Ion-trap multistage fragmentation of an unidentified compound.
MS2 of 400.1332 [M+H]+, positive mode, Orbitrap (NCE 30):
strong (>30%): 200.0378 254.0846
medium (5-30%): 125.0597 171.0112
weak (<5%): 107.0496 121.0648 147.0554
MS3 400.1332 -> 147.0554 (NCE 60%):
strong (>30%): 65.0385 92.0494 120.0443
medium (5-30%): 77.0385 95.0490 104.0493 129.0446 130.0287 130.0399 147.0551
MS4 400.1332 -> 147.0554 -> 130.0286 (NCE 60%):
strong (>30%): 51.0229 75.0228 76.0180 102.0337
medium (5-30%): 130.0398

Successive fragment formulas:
C20H22N3O4S+ -(C12H15NO3S)-> C8H7N2O+ -(H3N)-> C8H4NO+
What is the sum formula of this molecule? C20H21N3O4S. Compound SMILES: S(=O)(=O)(c1cccc(OC)c1)N1CCCC(n2cnc3ccccc3c2=O)C1.
